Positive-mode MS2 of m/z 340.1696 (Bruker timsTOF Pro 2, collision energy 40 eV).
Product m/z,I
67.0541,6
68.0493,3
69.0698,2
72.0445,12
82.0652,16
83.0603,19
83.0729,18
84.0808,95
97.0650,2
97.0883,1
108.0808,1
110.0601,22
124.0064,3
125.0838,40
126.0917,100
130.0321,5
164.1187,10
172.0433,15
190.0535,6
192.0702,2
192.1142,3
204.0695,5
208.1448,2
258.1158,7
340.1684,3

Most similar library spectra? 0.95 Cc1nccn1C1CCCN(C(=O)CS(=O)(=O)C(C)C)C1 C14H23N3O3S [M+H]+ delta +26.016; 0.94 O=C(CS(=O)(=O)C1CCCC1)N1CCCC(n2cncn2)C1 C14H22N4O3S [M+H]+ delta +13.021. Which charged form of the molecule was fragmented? [M+H]+. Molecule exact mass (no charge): 339.1617. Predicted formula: C16H25N3O3S. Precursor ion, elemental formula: C16H26N3O3S+. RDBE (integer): 6. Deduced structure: Cc1nccn1C1CCCN(C(=O)CS(=O)(=O)C2CCCC2)C1.
